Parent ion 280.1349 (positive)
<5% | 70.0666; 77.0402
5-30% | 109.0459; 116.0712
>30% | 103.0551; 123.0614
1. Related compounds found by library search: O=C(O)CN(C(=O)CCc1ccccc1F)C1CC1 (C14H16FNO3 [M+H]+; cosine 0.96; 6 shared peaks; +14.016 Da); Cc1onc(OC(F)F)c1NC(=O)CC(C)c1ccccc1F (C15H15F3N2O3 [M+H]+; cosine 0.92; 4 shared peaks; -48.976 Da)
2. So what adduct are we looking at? [M+H]+
3. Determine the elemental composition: C15H18FNO3
4. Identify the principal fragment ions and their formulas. 123.0614 C8H8F+; 116.0712 C5H10NO2+; 109.0459 C7H6F+
5. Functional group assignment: carboxylic acid, amide, benzene ring, aryl fluoride
6. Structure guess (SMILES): CC(CC(=O)N(CC(=O)O)C1CC1)c1ccccc1F
7. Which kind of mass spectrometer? Bruker timsTOF Pro 2
8. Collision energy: 40 eV
9. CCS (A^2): 230.3
